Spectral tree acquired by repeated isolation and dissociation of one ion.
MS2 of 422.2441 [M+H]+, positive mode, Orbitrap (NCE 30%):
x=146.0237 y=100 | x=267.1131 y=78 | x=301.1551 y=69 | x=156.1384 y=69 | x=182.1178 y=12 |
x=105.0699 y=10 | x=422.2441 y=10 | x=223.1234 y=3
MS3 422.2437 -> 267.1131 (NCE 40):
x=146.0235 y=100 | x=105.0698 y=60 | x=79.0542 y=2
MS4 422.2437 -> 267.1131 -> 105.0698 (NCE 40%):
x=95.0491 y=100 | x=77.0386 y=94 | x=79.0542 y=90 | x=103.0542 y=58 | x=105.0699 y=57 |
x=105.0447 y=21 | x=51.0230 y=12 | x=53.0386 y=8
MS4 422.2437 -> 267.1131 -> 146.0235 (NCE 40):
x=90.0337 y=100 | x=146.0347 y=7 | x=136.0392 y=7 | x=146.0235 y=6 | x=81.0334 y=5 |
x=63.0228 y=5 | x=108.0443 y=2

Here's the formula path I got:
C25H32N3O3+ -(C9H17NO)-> C16H15N2O2+ -(C8H6N2O2)-> C8H9+
C25H32N3O3+ -(C9H17NO)-> C16H15N2O2+ -(C8H11N)-> C8H4NO2+
Which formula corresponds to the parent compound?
C25H31N3O3
Can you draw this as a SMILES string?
O=C(NCCc1ccccc1)c1ccc(NC(=O)N2CCC(C3CCOCC3)C2)cc1
